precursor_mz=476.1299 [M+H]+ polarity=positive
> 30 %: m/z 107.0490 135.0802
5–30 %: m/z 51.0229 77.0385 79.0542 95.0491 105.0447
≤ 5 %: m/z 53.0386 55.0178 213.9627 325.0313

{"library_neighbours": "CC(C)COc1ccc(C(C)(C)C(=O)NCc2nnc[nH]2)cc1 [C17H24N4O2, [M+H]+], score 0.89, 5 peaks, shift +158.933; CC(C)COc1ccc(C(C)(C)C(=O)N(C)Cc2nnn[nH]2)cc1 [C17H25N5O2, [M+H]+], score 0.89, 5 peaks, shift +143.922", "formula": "C22H25N3O5S2", "smiles": "CCOc1ccc(CNC(=O)C2CCN(S(=O)(=O)c3ccc4[nH]c(=O)sc4c3)CC2)cc1", "name": "N-[(4-ETHOXYPHENYL)METHYL]-1-[(2-OXO-2,3-DIHYDRO-1,3-BENZOTHIAZOL-6-YL)SULFONYL]PIPERIDINE-4-CARBOXAMIDE", "instrument": "Orbitrap ID-X, MSn scans merged into one pseudo-MS2", "collision_energy": "merged NCE 15/20/40/60"}
